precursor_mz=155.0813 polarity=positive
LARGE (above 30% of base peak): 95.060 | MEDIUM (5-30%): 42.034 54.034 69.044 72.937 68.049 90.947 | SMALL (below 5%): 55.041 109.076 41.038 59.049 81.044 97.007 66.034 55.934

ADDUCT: [M+H]+
FORMULA: C7H10N2O2
PRECURSOR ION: C7H11N2O2+
FRAGMENTS: 109.076 C6H9N2+; 95.060 C5H7N2+; 69.044 C3H5N2+
GROUPS: carboxylic acid, pyrazole
SMILES: Cn1cc(CCC(=O)O)cn1
NAME: 3-(1-methyl-1H-pyrazol-4-yl)propanoic acid
INSTRUMENT: Orbitrap ID-X
COLLISION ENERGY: NCE 60
